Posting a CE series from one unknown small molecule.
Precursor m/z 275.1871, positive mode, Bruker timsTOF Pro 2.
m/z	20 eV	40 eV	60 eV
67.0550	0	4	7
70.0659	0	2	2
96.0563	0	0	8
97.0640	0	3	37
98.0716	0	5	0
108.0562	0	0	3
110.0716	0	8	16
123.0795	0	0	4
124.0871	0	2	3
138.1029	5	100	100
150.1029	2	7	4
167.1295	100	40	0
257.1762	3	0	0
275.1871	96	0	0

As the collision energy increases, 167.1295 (C8H15N4+) gives way to 138.1029 (C7H12N3+) as the dominant ion.
Adduct	[M+H]+
Formula	C15H22N4O
Smiles	Cn1cnnc1C1CCCN(C(=O)CC2C=CCC2)C1
